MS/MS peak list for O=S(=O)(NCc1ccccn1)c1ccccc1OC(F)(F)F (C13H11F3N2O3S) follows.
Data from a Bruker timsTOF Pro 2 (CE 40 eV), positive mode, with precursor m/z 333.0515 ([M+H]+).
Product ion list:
Peak: 65.039, Intensity: 7 C5H5+
Peak: 75.023, Intensity: 3 C6H3+
Peak: 79.042, Intensity: 3 C5H5N+
Peak: 80.050, Intensity: 7 C5H6N+
Peak: 92.050, Intensity: 100 C6H6N+
Peak: 95.029, Intensity: 18
Peak: 106.053, Intensity: 6 C6H6N2+
Peak: 107.061, Intensity: 29 C6H7N2+
Peak: 111.024, Intensity: 7
Peak: 115.001, Intensity: 4
Peak: 123.036, Intensity: 2
Peak: 158.018, Intensity: 4
Peak: 158.992, Intensity: 2
Peak: 208.989, Intensity: 3 C7H4F3O2S+
Peak: 224.982, Intensity: 3
Peak: 333.050, Intensity: 2 C13H12F3N2O3S+
Collision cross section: 163.3
